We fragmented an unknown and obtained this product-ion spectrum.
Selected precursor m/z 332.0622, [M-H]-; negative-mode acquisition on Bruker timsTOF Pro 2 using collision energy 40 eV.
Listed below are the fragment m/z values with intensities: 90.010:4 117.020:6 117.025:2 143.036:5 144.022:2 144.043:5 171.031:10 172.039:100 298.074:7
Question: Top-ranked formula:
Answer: C17H11N5OS
Question: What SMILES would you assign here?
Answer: N#Cc1cnn2c(O)cc(CSc3ccnc4ccccc34)nc12
